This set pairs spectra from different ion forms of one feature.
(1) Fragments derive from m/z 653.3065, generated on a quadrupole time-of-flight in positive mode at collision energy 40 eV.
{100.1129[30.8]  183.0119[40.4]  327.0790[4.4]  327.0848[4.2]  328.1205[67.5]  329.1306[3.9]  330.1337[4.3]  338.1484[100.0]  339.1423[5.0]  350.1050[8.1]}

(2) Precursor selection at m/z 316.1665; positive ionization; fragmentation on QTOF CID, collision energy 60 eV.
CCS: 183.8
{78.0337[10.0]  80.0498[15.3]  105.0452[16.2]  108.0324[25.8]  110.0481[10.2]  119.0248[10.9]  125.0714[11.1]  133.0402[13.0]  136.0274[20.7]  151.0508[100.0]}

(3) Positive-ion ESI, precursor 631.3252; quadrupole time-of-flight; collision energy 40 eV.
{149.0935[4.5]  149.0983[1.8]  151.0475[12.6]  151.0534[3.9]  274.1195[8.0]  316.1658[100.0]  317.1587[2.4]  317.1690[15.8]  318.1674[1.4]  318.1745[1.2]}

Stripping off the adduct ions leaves 315.1586 from 653.3065 as [2M+Na]+; 315.1592 from 316.1665 as [M+H]+; 315.1590 from 631.3252 as [2M+H]+.
Question: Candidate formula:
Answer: C17H21N3O3
Question: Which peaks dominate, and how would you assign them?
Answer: from the [2M+Na]+ precursor, 338.1484 C17H21N3NaO3+
Question: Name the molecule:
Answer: 1-(1-methyl-6-oxo-1,6-dihydropyridin-3-yl)-3-{[3-(propan-2-yloxy)phenyl]methyl}urea
Question: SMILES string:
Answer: c1(=O)ccc(NC(=O)NCc2cccc(OC(C)C)c2)cn1C
